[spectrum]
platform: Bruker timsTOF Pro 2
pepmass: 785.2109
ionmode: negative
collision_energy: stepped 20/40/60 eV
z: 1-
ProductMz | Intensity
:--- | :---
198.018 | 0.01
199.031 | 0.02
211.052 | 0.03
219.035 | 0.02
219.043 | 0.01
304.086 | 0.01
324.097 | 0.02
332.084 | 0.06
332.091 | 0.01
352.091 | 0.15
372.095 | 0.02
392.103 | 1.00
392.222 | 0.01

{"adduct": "[2M-H]-", "formula": "C19H15F4N3O2", "rdbe": "12", "name": "1-(4-methylphenyl)-5-oxo-N-[2,2,2-trifluoro-1-(4-fluorophenyl)ethyl]-2,5-dihydro-1H-pyrazole-3-carboxamide", "smiles": "c1(-n2[nH]c(C(=O)NC(c3ccc(F)cc3)C(F)(F)F)cc2=O)ccc(C)cc1"}
